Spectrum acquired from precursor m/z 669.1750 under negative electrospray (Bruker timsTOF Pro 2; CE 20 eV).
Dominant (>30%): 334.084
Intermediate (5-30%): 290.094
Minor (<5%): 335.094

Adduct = [2M-H]-
Formula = C17H18ClNO4
